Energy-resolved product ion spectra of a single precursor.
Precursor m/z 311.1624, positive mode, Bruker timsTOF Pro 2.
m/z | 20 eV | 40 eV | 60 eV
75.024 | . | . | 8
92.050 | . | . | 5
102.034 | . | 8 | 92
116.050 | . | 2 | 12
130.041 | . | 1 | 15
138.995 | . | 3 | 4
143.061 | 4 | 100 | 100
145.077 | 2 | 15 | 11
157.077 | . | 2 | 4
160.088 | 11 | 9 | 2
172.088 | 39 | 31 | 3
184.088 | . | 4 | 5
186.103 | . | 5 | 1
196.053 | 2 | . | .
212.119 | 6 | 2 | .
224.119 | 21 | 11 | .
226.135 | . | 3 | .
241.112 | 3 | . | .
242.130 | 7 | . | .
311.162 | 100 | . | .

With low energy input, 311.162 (C16H19N6O+) is the prominent product ion; with high energy input, 143.061 (C9H7N2+) is.
{"adduct": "[M+H]+", "fragments": "224.119 C14H14N3+; 172.088 C10H10N3+; 160.088 C9H10N3+; 145.077 C9H9N2+; 143.061 C9H7N2+; 130.041 C7H4N3+", "formula": "C16H18N6O", "smiles": "Cc1nc2ccccc2nc1N1CCC(O)(Cn2ccnn2)C1"}
